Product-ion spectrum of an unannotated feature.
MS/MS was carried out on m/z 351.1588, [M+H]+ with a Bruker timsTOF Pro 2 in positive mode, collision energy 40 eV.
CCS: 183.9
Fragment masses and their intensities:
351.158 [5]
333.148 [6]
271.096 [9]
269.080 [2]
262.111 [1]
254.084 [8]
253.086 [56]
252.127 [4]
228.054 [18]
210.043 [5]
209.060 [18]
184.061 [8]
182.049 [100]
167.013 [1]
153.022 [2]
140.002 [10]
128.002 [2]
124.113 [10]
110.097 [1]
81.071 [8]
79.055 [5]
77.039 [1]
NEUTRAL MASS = 350.1510
PRECURSOR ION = C17H24ClN4O2+
FORMULA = C17H23ClN4O2
RDBE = 8
SMILES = C1N(C(=O)c2nc(N3CCCC3)ncc2Cl)CCOC12CCCC2
